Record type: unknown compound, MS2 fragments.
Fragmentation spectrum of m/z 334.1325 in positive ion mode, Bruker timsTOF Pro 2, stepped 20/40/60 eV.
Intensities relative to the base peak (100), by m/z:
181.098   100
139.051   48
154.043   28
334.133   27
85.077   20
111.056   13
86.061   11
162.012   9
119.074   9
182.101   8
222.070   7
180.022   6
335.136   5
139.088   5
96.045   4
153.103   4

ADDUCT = [M+H]+
FRAGMENTS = 222.070 C12H13ClNO+, 181.098 C9H13N2O2+, 162.012 C9H5ClN+, 154.043 C8H9ClN+, 119.074 C8H9N+, 111.056 C5H7N2O+, 86.061 C4H8NO+, 85.077 C4H9N2+
FORMULA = C17H20ClN3O2
GROUPS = amide; benzene ring; aryl chloride
SMILES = CCCc1noc(CCCC(=O)N2CCc3ccc(Cl)cc32)n1
NAME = 1-(6-chloro-2,3-dihydro-1H-indol-1-yl)-4-(3-propyl-1,2,4-oxadiazol-5-yl)butan-1-one
